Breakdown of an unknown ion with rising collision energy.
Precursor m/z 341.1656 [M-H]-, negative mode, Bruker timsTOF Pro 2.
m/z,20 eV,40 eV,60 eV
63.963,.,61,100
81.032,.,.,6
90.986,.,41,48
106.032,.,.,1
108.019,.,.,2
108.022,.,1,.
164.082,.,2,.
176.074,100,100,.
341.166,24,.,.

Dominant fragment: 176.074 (C7H14NO2S-) at low energy, 63.963 (O2S-) at high energy.
Formula: C15H26N4O3S
Smiles: CC(C)(C)n1cc(NC(=O)N2CCC(C)(C)S(=O)(=O)CC2)cn1
